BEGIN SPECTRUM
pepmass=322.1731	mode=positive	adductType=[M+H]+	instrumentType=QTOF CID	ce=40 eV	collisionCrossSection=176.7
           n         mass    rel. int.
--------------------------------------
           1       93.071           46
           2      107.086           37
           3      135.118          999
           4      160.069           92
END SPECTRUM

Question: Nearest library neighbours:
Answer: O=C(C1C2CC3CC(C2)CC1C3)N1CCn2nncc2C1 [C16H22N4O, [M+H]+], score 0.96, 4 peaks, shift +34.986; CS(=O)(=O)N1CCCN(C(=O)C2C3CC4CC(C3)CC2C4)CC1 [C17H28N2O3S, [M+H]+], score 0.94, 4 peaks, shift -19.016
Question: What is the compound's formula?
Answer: C17H21F2N3O
Question: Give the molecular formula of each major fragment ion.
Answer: 160.069 C6H8F2N3+, 107.086 C8H11+
Question: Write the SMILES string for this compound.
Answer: O=C(NCc1nccc(C(F)F)n1)C1C2CC3CC(C2)CC1C3
Question: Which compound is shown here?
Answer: N-{[4-(difluoromethyl)pyrimidin-2-yl]methyl}adamantane-2-carboxamide
